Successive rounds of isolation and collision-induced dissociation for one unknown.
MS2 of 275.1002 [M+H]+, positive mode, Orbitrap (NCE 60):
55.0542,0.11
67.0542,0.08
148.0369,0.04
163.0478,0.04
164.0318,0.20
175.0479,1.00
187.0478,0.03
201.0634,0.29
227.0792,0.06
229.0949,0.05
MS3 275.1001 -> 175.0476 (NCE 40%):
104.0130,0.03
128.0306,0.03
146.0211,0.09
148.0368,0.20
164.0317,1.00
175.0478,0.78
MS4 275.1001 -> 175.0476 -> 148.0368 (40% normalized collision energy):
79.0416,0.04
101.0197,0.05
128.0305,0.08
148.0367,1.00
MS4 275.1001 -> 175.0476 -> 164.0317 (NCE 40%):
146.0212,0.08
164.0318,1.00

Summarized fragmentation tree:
C12H14F3N2O2+ -(C5H8O2)-> C7H6F3N2+ -(CHN)-> C6H5F3N+
Determine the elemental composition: C12H13F3N2O2. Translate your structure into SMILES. O=C(O)C1CCN(c2ccc(C(F)(F)F)cn2)CC1.
